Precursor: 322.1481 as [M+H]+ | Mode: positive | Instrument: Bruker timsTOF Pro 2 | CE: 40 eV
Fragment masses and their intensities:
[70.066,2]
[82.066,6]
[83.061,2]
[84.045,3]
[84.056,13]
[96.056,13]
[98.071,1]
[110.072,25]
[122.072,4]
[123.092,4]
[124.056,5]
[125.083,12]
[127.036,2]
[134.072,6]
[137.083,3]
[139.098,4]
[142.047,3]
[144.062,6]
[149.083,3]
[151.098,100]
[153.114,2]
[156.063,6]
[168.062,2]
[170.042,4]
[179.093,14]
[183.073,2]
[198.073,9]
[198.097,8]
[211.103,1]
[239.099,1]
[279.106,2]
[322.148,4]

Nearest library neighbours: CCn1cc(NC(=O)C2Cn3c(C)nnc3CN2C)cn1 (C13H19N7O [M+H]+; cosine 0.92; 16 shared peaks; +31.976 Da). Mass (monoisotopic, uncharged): 321.1401. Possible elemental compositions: C10H23N7OS2 (+0.9 ppm), C15H17F2N5O (+2.2 ppm), C13H22F2N3O2P (-2.9 ppm), C9H22ClF2N5O3 (+9.0 ppm); 31 CHNOPSFCl formulas within 10 ppm. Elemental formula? C15H17F2N5O. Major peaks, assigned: 179.093 C8H11N4O+, 151.098 C7H11N4+, 110.072 C5H8N3+. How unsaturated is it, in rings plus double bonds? 9. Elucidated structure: c1cc(C(F)F)ccc1NC(=O)C1Cn2c(C)nnc2CN1C.
